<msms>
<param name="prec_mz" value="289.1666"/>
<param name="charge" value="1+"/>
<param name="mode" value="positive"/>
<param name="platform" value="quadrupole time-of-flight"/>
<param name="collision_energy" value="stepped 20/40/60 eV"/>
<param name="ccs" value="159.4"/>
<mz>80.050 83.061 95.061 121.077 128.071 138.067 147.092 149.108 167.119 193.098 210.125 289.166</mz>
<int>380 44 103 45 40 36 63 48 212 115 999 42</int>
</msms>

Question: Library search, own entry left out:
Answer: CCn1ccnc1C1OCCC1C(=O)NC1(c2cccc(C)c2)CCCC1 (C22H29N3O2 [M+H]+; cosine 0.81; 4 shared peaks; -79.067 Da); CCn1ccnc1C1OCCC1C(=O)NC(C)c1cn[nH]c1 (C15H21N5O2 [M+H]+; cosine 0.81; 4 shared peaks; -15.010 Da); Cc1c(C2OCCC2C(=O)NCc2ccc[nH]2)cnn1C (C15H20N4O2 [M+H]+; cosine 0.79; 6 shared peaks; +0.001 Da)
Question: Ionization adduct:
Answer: [M+H]+
Question: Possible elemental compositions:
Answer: C10H23F3N4S (-0.8 ppm), C15H20N4O2 (+2.4 ppm), C12H24ClF3N2 (+4.6 ppm), C14H24O6 (+7.1 ppm); 15 CHNOPSFCl formulas within 10 ppm
Question: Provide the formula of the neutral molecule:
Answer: C15H20N4O2
Question: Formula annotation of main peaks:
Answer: 210.125 C10H16N3O2+, 193.098 C10H13N2O2+, 167.119 C9H15N2O+, 95.061 C5H7N2+, 80.050 C5H6N+
Question: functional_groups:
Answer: amide, pyrazole
Question: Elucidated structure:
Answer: Cn1nccc1C1OCCCC1C(=O)NCc1ccc[nH]1
